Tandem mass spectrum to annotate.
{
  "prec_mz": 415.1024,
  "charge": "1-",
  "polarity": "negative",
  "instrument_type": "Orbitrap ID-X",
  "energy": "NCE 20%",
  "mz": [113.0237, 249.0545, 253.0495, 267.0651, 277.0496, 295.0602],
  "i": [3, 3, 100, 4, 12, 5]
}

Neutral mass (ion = [M-H]-): 415.1024 + 1.0073 = 416.1097 Da.
119 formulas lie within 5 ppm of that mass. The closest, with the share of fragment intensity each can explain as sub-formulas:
C22H21FO5S +0.7 ppm, 100%
C14H22F6O5S +1.1 ppm, 100%
C21H20O9 -2.5 ppm, 100%
Parsimony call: C21H20O9 (-2.5 ppm, RDBE 12) beats C22H21FO5S, which covers the fragments equally but needs more heteroatom kinds.
Identify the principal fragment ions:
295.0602 C17H11O5-, loss of C4H8O4
277.0496 C17H9O4-, loss of C4H10O5
267.0651 C16H11O4-, loss of C5H8O5
253.0495 C15H9O4-, loss of an anhydrohexose (C6H10O5)
Candidate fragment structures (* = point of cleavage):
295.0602 *C(O)C(*)Oc1cccc2c1C(=O)c1c(O)cc(C)cc1C2=O
267.0651 *C(*)Oc1cccc2c1C(=O)c1c(O)cc(C)cc1C2=O
253.0495 *Oc1cccc2c1C(=O)c1c(O)cc(C)cc1C2=O
Assigned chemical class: Benzenoids > Anthracenes
Best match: Chrysophanol-8-O-beta-D-glucopyranoside (C21H20O9), SMILES Cc1cc(O)c2c(c1)C(=O)c1cccc(OC3OC(CO)C(O)C(O)C3O)c1C2=O
